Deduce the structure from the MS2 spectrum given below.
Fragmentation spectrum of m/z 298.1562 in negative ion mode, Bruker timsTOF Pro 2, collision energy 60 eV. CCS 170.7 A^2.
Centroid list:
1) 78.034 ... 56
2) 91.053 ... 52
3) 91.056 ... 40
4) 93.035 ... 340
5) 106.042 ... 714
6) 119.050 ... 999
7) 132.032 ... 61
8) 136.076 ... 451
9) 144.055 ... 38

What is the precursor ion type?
[M-H]-
What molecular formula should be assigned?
C17H21N3O2
Please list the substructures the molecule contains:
phenol; urea; benzene ring; pyridine
Identify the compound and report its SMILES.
CCC(NC(=O)NCCc1ccc(O)cc1)c1ccncc1
Common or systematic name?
3-[2-(4-hydroxyphenyl)ethyl]-1-[1-(pyridin-4-yl)propyl]urea
